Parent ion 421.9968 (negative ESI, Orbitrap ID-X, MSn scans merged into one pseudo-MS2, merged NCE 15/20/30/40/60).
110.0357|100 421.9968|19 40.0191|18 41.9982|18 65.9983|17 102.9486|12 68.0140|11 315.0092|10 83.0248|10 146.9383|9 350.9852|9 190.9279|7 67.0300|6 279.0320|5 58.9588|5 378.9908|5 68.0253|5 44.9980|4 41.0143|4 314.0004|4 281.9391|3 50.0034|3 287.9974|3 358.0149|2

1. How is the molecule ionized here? [M-H]-
2. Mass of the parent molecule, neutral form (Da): 423.0057
3. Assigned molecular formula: C17H12Cl3N5O2
4. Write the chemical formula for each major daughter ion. 378.9908 C16H10Cl3N4O-, 110.0357 C4H4N3O-, 68.0253 C2H2N3-, 41.9982 CNO-
5. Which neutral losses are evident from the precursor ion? CHNO (isocyanic acid) to 378.9908
6. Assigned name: Carboxyamidotriazole
7. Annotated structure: NC(=O)c1nnn(Cc2cc(Cl)c(C(=O)c3ccc(Cl)cc3)c(Cl)c2)c1N
